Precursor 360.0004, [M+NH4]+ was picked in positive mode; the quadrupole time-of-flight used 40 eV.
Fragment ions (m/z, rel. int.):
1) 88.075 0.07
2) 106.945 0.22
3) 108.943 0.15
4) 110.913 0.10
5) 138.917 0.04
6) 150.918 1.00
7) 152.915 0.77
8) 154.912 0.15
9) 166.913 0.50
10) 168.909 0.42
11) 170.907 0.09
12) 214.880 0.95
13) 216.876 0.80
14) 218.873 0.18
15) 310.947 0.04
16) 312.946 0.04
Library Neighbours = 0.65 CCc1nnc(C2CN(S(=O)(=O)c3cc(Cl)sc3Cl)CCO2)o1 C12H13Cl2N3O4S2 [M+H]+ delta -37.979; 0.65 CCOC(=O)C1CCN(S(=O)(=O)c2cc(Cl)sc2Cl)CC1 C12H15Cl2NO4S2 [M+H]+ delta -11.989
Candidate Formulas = C10H12Cl2N2O3S2 (-0.2 ppm), C11H6F4O4S2 (+6.5 ppm), C14H3ClF4N2S (+7.1 ppm), C9H4ClF4N4O2P (-9.0 ppm); 111 CHNOPSFCl formulas within 10 ppm
Formula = C10H12Cl2N2O3S2
Precursor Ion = C10H16Cl2N3O3S2+
Fragments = 310.947 C9H9Cl2N2O2S2+, 214.880 C4HCl2O2S2+, 150.918 C4HCl2S+, 88.075 C4H10NO+
Smiles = COCCN(CCC#N)S(=O)(=O)c1cc(Cl)sc1Cl
